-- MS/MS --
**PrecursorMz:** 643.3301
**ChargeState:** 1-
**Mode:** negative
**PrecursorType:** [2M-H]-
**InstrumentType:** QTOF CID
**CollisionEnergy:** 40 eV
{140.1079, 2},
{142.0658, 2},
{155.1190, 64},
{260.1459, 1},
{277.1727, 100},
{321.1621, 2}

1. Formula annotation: C17H23FN2O3
2. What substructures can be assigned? carboxylic acid; amide; primary amine; benzene ring; pyrrolidine; aryl fluoride
3. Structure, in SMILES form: CCC(CC)(C(=O)O)C(=O)N1CC(N)C(c2ccccc2F)C1
